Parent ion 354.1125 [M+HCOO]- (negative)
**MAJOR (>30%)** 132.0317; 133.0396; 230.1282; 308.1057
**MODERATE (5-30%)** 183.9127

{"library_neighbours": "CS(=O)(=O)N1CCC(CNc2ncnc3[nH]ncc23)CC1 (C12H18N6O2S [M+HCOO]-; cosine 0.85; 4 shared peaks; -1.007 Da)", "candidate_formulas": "C14H19N3O3S (-1.3 ppm), C9H20ClN7OS (+1.4 ppm), C11H17F2N3O5 (+2.2 ppm); 18 CHNOPSFCl formulas within 5 ppm", "formula": "C14H19N3O3S", "groups": "sulfonamide, benzene ring, piperidine", "smiles": "CS(=O)(=O)N1CCC(CNc2nc3ccccc3o2)CC1", "instrument": "Orbitrap ID-X", "collision_energy": "stepped or merged NCE 20/45/60"}
